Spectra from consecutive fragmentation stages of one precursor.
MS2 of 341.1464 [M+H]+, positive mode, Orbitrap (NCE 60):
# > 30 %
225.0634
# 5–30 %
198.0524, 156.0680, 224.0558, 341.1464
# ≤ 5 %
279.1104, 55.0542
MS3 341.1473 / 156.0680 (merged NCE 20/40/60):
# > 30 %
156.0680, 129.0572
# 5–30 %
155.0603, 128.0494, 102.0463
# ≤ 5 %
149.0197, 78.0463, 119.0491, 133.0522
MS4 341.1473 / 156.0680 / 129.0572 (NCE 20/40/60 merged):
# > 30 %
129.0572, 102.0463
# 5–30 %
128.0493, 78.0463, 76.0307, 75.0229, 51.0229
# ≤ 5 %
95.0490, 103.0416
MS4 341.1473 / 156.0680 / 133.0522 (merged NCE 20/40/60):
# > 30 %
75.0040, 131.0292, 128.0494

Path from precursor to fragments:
C17H20F3N2O2+, minus C7H12F3O2 gives C10H8N2+, minus CHN gives C9H7N+
Formula: C17H19F3N2O2
Smiles: OCCOC1CCN(c2ccnc3cc(C(F)(F)F)ccc23)CC1
